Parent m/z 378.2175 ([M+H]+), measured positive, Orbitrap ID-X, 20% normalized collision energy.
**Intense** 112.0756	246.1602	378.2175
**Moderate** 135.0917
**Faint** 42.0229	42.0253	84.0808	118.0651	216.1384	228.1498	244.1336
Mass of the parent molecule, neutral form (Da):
377.2103
Assigned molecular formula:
C23H27N3O2
Notes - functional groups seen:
amide, benzene ring, pyridine, piperidine
Proposed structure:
O=C(NC1CC1c1cccnc1)C1CCN(C(=O)CCc2ccccc2)CC1
